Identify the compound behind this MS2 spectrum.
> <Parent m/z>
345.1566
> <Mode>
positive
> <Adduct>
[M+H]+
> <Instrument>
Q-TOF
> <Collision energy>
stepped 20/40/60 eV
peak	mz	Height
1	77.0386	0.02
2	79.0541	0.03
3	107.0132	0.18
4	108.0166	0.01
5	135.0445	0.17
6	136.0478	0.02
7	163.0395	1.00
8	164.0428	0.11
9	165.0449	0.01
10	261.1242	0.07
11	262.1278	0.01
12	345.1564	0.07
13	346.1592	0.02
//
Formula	C17H20N4O4
Smiles	Cc1nc(CN2CCN(C(=O)c3ccc4c(c3)OCCO4)CC2)no1
